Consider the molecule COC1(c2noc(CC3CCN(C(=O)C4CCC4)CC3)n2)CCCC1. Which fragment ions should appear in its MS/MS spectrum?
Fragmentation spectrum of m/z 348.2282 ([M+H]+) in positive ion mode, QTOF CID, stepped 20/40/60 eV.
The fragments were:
Strong [above 30% of base peak] | 234.161 [C13H20N3O+], 316.203 [C18H26N3O2+]
Medium [5-30%] | 82.066 [C5H8N+], 126.093 [C7H12NO+]
Weak [below 5%] | 83.050 [C5H7O+], 99.081 [C6H11O+], 109.077 [C6H9N2+], 348.229 [C19H30N3O3+]
